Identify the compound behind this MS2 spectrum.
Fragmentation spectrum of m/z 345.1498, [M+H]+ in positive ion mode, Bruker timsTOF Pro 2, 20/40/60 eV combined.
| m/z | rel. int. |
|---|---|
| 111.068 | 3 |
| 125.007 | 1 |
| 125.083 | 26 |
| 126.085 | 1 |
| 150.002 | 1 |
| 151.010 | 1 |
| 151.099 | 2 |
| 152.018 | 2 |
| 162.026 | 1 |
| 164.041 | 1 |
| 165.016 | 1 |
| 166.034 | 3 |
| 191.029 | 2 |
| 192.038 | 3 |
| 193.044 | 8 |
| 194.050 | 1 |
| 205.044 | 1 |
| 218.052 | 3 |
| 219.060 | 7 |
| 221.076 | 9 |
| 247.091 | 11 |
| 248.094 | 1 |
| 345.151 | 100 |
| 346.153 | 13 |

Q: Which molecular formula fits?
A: C16H20N6OS
Q: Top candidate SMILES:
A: CCOc1ccc2nc(N3CCN(c4nncn4C)CC3)sc2c1
